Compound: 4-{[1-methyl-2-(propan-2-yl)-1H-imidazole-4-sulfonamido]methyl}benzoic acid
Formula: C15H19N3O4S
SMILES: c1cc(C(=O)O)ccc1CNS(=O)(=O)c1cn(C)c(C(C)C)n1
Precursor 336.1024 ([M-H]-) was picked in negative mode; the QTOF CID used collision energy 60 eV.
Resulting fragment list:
# mz Abundance
63.962 8
64.970 4
77.966 16
78.974 6
95.049 8
96.045 7
106.053 4
107.061 61
108.057 9
122.048 6
122.073 25
123.057 100
123.094 5
134.071 3
152.018 2
171.023 11
184.088 18
187.041 3
202.065 62
276.081 5
